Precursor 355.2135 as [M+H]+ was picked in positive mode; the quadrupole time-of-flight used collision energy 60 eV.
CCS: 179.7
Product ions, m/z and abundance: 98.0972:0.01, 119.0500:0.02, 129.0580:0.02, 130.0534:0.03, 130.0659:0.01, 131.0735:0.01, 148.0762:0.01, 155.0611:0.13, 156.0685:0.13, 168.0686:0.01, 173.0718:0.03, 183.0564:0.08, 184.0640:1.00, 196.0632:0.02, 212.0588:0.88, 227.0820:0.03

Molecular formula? C20H26N4O2. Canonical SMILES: CNCC1CCCN(C(=O)c2cccnc2Nc2ccccc2OC)C1.
